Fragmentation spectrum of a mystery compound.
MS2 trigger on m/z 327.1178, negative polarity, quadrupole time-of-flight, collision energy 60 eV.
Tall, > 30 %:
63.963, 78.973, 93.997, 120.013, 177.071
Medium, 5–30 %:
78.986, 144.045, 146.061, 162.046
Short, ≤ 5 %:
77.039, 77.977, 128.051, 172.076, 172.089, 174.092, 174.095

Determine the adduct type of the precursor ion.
[M-H]-
What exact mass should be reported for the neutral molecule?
328.1257
Fragment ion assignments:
93.997 CH4NO2S-; 78.973 HNO2S-; 63.963 O2S-
Peak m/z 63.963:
O2S-
Which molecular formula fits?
C15H21FN2O3S
What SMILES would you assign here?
C(Cc1ccccc1F)C(=O)N1CCC(NS(C)(=O)=O)CC1
What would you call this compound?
N-{1-[3-(2-fluorophenyl)propanoyl]piperidin-4-yl}methanesulfonamide
